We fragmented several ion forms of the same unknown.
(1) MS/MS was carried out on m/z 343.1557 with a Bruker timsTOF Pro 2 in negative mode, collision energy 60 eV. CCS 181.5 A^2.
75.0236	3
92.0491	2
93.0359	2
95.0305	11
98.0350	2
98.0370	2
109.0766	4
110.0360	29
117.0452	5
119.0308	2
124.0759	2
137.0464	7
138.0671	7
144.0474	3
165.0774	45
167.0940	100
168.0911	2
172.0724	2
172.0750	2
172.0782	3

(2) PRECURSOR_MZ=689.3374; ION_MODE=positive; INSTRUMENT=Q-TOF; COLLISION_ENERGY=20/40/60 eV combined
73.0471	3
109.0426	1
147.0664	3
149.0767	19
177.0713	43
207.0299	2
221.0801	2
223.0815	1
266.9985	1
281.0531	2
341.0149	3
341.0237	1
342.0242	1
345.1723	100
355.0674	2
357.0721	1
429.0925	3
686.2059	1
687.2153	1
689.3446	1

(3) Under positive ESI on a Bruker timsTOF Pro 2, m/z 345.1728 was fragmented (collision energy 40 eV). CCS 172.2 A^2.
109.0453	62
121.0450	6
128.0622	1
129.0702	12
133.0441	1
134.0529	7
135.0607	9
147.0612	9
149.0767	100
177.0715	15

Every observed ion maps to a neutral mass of 344.1630 from 343.1557 as [M-H]-, 344.1651 from 689.3374 as [2M+H]+, 344.1655 from 345.1728 as [M+H]+.
formula: C18H21FN4O2
fragments: from the [2M+H]+ precursor, 345.1723 C18H22FN4O2+, 177.0713 C11H10FO+, 147.0664 C7H7N4+
smiles: O=C(N1CCCC(c2nc(=O)[nH][nH]2)C1)C1(Cc2ccccc2F)CC1
